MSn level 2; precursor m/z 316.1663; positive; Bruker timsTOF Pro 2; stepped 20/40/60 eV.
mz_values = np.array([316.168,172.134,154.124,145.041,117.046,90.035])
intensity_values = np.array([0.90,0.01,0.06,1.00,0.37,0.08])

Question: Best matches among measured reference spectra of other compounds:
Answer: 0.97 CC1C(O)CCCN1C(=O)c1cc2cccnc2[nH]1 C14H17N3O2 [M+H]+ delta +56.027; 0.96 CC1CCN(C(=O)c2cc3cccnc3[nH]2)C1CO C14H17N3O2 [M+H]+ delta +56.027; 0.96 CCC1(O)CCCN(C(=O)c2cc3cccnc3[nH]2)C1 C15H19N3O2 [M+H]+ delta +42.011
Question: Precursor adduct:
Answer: [M+H]+
Question: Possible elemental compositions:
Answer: C10H27ClN5O2P (-0.2 ppm), C8H23FN7O3P (+2.0 ppm), C17H21N3O3 (+2.3 ppm), C15H26NO4P (-2.9 ppm), C10H26N3O6P (+9.8 ppm); 34 CHNOPSFCl formulas within 10 ppm
Question: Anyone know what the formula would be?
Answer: C17H21N3O3
Question: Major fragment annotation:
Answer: 154.124 C9H16NO+, 145.041 C8H5N2O+, 117.046 C7H5N2+, 90.035 C6H4N+
Question: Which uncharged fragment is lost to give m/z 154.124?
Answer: C8H6N2O2
Question: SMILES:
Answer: O=C(c1cc2cccnc2[nH]1)N1CC(O)CC2(CCOCC2)C1
